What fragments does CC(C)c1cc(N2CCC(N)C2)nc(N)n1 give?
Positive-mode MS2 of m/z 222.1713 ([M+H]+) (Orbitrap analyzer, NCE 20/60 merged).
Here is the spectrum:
222.1716 100
207.1482 2
206.1403 4
205.1450 19
190.1214 10
189.1136 11
177.1136 15
165.1135 8
162.0900 9
161.0822 3
136.0869 5
94.0649 2
70.0650 8
67.0289 4
